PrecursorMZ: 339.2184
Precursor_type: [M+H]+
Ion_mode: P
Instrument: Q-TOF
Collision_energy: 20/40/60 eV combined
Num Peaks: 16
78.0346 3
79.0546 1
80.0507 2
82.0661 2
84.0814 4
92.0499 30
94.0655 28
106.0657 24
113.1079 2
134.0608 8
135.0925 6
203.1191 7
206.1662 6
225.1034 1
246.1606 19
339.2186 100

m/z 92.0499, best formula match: C6H6N+
Formula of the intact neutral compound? C20H26N4O
Can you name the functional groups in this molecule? amide; tertiary amine; pyridine; pyrrolidine
Identify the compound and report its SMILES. CC(C(=O)N1CCC(CN(C)Cc2cccnc2)C1)c1cccnc1
